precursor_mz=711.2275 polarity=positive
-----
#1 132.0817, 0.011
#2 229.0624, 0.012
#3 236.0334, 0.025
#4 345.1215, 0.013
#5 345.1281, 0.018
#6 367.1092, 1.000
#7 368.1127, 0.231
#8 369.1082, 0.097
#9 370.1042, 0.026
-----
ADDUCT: [2M+Na]+
NEUTRAL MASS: 344.1195
FORMULA: C18H20N2O3S
SMILES: CC(=O)Nc1cc(S(=O)(=O)NC2CC2c2ccccc2)ccc1C
INSTRUMENT: Bruker timsTOF Pro 2
COLLISION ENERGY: 40 eV
CCS: 250.9
